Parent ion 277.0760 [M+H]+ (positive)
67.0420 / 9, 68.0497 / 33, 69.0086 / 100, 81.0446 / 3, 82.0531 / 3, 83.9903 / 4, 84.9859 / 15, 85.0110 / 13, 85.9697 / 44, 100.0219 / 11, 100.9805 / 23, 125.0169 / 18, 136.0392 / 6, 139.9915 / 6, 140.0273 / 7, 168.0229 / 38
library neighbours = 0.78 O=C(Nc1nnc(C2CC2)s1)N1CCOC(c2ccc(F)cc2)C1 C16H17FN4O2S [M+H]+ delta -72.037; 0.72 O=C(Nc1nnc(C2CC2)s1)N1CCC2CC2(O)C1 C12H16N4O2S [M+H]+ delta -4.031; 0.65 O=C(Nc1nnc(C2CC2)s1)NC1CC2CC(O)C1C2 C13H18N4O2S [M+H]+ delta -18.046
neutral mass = 276.0681
candidate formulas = C12H12N4O2S (+2.3 ppm), C9H19ClFO4P (-2.3 ppm), C11H16O6S (+7.1 ppm); 41 CHNOPSFCl formulas within 10 ppm
formula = C12H12N4O2S
fragments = 168.0229 C6H6N3OS+; 125.0169 C5H5N2S+; 68.0497 C4H6N+
smiles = O=C(Nc1nnc(C2CC2)s1)c1cc(C2CC2)on1
name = 5-cyclopropyl-N-(5-cyclopropyl-1,3,4-thiadiazol-2-yl)-1,2-oxazole-3-carboxamide
instrument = Bruker timsTOF Pro 2
collision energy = 60 eV
ccs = 164.0
